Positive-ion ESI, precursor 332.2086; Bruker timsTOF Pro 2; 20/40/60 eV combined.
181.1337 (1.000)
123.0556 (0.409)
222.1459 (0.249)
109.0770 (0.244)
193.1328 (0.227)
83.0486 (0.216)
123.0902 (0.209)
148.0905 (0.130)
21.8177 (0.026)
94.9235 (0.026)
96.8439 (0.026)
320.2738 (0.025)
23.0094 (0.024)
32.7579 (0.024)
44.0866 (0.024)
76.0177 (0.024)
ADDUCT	[M+H]+
CANDIDATE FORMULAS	C17H25N5O2 (+1.5 ppm), C15H30N3O3P (-3.5 ppm), C12H26ClN9 (+4.1 ppm); 16 CHNOPSFCl formulas within 10 ppm
FORMULA	C17H25N5O2
SMILES	Cc1nn(C)c(C)c1C1OCCC1CNC(=O)c1n[nH]c(C)c1C
